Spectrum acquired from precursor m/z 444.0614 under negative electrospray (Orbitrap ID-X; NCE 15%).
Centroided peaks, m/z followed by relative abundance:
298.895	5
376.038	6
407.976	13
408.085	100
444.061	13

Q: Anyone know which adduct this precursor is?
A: [M+Cl]-
Q: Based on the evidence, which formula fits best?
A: C21H19N3O2S2
Q: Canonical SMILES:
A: N(C(=O)Cc1ccsc1)c1ccc2c(c1)Sc1ncccc1C(=O)N2C(C)C
